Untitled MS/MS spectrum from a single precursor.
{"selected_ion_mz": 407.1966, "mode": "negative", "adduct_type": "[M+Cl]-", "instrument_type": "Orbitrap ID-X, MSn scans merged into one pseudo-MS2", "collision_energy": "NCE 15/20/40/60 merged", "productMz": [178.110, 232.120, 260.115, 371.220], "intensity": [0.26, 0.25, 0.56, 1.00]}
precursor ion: C19H28ClN6O2-
neutral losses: ClH (hydrogen chloride) to 371.220
formula: C19H28N6O2
groups: amide; lactam; secondary amine; piperazine; pyrimidine
smiles: O=C(Nc1cnc(N2CCNCC2)nc1)C1CC(=O)N(C2CCCCC2)C1
name: 1-cyclohexyl-5-oxo-N-[2-(piperazin-1-yl)pyrimidin-5-yl]pyrrolidine-3-carboxamide
